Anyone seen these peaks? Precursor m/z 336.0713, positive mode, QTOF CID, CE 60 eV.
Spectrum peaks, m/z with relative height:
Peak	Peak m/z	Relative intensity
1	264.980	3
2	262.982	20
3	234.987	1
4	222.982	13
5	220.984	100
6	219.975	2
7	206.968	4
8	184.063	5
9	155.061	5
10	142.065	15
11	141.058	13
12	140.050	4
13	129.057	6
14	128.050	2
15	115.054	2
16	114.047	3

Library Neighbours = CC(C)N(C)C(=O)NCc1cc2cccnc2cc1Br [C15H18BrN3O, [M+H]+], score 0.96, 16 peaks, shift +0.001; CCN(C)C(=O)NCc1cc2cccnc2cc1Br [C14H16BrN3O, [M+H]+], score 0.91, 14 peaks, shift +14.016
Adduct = [M+H]+
Formula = C15H18BrN3O
Fragments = 262.982 C11H8BrN2O+; 220.984 C10H8BrN+; 142.065 C10H8N+
Smiles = c1ccc2cc(CNC(=O)N(CC)CC)c(Br)cc2n1
